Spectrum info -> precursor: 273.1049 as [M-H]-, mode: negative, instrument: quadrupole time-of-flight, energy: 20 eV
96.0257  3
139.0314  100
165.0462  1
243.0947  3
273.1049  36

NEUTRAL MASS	274.1118
FORMULA	C15H15FN2O2
FRAGMENTS	139.0314 C6H4FN2O-, 96.0257 C5H3FN-
SMILES	O=C(NC(CO)Cc1ccccc1)c1cncc(F)c1
NAME	5-fluoro-N-(1-hydroxy-3-phenylpropan-2-yl)pyridine-3-carboxamide
